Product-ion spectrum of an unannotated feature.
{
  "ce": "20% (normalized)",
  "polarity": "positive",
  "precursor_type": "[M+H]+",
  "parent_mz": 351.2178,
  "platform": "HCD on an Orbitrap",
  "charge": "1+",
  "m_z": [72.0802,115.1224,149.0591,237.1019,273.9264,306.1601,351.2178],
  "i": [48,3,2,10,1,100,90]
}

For [M+H]+ the neutral molecule weighs 351.2178 - 1.0073 = 350.2105.
Of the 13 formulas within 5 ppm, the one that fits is C21H26N4O (-0.4 ppm, RDBE 11).
Explaining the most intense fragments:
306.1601 C19H20N3O+, loss of dimethylamine or ethylamine (C2H7N)
237.1019 C15H13N2O+, loss of C6H14N2
115.1224 C6H15N2+, loss of C15H12N2O
72.0802 C4H10N+, loss of C17H17N3O
So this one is N-[2-(DIMETHYLAMINO)ETHYL]-N-ETHYL-2-(4-METHOXYPHENYL)QUINAZOLIN-4-AMINE, C21H26N4O, with SMILES c1cc(OC)ccc1-c1nc(N(CC)CCN(C)C)c2ccccc2n1.
